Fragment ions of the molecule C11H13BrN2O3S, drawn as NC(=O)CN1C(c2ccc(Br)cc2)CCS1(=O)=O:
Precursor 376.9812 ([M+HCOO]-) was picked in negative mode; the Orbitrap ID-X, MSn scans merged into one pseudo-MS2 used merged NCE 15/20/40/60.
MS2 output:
41.9983  7% [CNO-];
44.9977  100%;
78.9187  20% [Br-];
224.0078  3% [C10H11BrN-];
267.0136  9% [C11H12BrN2O-];
330.9762  5% [C11H12BrN2O3S-]
